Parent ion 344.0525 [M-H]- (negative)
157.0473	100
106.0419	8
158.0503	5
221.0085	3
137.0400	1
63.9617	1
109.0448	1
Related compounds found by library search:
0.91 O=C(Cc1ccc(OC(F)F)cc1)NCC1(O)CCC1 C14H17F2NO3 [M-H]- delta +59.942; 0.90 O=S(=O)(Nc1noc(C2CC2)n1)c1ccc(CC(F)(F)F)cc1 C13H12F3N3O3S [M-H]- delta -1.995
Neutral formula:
C13H13F2N3O4S
What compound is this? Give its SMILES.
C=CCn1c(S(=O)(=O)Cc2ccc(OC(F)F)cc2)n[nH]c1=O
Which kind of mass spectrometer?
Bruker timsTOF Pro 2
Which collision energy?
40 eV
CCS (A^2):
164.4
